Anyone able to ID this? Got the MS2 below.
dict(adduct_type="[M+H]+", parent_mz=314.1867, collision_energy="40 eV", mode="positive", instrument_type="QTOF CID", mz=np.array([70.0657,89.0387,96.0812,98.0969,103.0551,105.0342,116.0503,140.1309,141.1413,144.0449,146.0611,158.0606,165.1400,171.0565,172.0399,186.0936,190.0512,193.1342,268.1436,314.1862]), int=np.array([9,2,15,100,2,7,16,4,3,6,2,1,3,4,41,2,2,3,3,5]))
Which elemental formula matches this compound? C18H23N3O2
Structural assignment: CCN1CCC(N(CC)C(=O)c2coc(-c3ccccc3)n2)C1
